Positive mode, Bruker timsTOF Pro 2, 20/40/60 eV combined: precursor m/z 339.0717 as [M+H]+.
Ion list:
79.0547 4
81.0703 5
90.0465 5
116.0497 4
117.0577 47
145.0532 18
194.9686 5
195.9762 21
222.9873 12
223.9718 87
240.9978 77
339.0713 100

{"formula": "C15H19BrN2O2", "name": "5-bromo-N-(1-cyclobutyl-2-hydroxyethyl)-2-cyclopropylpyridine-3-carboxamide", "smiles": "C(=O)(NC(CO)C1CCC1)c1cc(Br)cnc1C1CC1"}
